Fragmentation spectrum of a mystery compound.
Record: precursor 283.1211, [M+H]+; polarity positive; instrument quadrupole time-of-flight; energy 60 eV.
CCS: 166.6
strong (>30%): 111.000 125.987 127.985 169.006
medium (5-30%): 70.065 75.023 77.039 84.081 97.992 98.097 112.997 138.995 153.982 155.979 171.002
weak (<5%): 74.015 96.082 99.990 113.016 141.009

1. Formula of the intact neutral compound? C14H19ClN2O2
2. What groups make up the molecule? amide, methoxy, tertiary amine, benzene ring, pyrrolidine, aryl chloride
3. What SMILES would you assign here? COc1cc(Cl)ccc1C(=O)NCC1CCCN1C
